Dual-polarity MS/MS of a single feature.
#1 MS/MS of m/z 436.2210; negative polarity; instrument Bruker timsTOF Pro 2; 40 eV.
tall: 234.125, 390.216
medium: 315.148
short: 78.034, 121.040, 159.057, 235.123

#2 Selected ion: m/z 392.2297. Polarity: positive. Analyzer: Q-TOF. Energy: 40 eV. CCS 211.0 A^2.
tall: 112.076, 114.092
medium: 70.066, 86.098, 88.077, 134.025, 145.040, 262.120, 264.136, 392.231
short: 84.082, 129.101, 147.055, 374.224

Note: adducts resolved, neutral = 391.2228 from 436.2210 as [M+HCOO]-, 391.2224 from 392.2297 as [M+H]+.
Q: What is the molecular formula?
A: C19H29N5O4
Q: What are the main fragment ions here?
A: from the [M+H]+ precursor, 264.136 C13H18N3O3+, 262.120 C13H16N3O3+, 114.092 C6H12NO+, 112.076 C6H10NO+, 88.077 C4H10NO+
Q: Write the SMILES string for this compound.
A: CN1CCOC(CNC(=O)c2cncc(C(=O)NCC3CN(C)CCO3)c2)C1
Q: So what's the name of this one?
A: N3,N5-bis[(4-methylmorpholin-2-yl)methyl]pyridine-3,5-dicarboxamide
